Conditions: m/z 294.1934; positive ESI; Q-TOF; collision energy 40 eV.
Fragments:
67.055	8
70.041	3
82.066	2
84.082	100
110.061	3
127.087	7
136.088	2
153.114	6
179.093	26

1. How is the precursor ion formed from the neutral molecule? [M+H]+
2. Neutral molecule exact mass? 293.1852
3. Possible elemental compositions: C11H24FN5O3 (-0.7 ppm), C12H28N3O3P (-2.4 ppm), C14H23N5O2 (+3.2 ppm), C9H24ClN9 (+6.2 ppm), C13H27NO6 (+7.8 ppm); 9 CHNOPSFCl formulas within 10 ppm
4. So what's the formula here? C14H23N5O2
5. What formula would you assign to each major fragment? 179.093 C8H11N4O+, 84.082 C5H10N+, 67.055 C5H7+
6. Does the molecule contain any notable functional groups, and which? methoxy, urea, piperidine
7. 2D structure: COCC(NC(=O)N1CCCC(n2cncn2)C1)C1CC1
8. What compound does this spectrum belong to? N-(1-cyclopropyl-2-methoxyethyl)-3-(1H-1,2,4-triazol-1-yl)piperidine-1-carboxamide
